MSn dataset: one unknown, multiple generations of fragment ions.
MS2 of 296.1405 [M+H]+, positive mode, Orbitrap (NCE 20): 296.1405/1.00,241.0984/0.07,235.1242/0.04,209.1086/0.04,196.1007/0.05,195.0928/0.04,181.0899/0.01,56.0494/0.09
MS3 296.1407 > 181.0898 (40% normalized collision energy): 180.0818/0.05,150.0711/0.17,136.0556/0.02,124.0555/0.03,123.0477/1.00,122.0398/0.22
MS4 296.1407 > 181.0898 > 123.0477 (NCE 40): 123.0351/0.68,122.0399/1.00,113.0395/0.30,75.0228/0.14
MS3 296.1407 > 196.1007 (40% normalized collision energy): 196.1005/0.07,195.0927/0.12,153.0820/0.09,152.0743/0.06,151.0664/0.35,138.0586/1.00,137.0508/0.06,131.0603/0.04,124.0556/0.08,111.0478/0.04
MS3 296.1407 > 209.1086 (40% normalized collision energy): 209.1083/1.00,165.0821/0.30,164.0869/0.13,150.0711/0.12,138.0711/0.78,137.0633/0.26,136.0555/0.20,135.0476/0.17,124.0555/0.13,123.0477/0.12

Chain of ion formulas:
C14H19FN3O3+ -(C4H7N2O2)-> C10H12FNO+ -(C3H6O)-> C7H6FN+
C14H19FN3O3+ -(C4H6NO2)-> C10H13FN2O+
C14H19FN3O3+ -(C3H5NO2)-> C11H14FN2O+
formula: C14H18FN3O3
smiles: NCC1CN(c2ccc(N3CCOCC3)c(F)c2)C(=O)O1
